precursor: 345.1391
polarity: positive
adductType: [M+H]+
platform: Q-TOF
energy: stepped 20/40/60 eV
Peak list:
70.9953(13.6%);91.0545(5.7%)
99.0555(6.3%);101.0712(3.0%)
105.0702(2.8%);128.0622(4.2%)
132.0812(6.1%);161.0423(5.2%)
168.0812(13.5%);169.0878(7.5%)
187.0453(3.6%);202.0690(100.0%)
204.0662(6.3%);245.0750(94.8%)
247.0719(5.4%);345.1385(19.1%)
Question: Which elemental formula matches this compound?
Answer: C17H20N4O2S
Question: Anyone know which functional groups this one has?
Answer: lactam, urea, benzene ring, piperazine, thiazole
Question: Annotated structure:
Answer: C(NC(=O)N1CCNC(=O)C1)c1csc(CCc2ccccc2)n1
